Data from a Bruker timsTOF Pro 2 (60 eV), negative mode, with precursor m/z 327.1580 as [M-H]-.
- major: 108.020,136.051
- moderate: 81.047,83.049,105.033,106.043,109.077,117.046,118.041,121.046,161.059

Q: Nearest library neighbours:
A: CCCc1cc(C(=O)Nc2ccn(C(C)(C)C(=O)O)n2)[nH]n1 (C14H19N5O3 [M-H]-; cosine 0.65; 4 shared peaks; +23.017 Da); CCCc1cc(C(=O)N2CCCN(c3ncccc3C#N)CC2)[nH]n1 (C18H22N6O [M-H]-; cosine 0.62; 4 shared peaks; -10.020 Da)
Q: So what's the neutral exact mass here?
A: 328.1648
Q: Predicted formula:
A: C16H20N6O2
Q: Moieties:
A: amide; lactam; imidazole; pyrazole
Q: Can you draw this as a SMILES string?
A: Cn1ccnc1C1C(C(=O)Nc2cn[nH]c2)CCC(=O)N1C1CC1
